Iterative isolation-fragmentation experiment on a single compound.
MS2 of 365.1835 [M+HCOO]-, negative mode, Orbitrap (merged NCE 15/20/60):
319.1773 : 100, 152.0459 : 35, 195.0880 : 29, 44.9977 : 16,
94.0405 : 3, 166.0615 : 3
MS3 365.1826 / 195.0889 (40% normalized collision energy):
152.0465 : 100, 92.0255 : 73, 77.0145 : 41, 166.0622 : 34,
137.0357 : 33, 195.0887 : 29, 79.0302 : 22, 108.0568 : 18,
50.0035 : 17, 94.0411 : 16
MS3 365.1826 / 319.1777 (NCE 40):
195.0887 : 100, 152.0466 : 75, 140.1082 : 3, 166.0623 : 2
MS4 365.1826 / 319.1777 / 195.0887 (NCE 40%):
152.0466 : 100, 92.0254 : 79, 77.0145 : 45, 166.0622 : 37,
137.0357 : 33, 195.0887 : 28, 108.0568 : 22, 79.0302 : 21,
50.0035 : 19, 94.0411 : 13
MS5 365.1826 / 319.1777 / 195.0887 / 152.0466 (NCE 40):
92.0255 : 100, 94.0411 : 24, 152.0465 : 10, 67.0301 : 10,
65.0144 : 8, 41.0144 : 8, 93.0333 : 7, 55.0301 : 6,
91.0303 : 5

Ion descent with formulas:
C17H25N4O5-, minus C9H14O3 gives C8H11N4O2-
C17H25N4O5-, minus CH2O2 gives C16H23N4O3-, minus C8H12O gives C8H11N4O2-, minus C2H5N gives C6H6N3O2-
- Predicted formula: C16H24N4O3
- SMILES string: COC(=O)c1nccc(NCCNC(=O)CC2CCCCC2)n1
